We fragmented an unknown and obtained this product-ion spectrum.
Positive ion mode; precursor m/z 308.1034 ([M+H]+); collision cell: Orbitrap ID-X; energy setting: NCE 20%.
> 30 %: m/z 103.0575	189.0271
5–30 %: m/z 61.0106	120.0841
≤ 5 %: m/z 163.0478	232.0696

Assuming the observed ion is [M+H]+, M is 308.1034 - 1.0073 = 307.0961 Da.
formula_candidates=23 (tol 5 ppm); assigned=C12H16F3N3OS; error=-1.6 ppm; rdbe=5
Formulas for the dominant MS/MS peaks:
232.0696 C9H9F3N3O+, loss of C3H8S
189.0271 C7H4F3N2O+, loss of C5H13NS
120.0841 C5H14NS+, loss of C7H3F3N2O
103.0575 C5H11S+, loss of C7H6F3N3O
61.0106 C2H5S+, loss of C10H12F3N3O
Fragments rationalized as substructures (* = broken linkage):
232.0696 *CCNC(=O)Nc1cc(C(F)(F)F)ccn1
189.0271 *C(=O)Nc1cc(C(F)(F)F)ccn1
120.0841 *NCCSC(C)C
103.0575 *CCSC(C)C
Our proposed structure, CC(C)SCCNC(=O)Nc1cc(C(F)(F)F)ccn1, matches the formula C12H16F3N3OS.
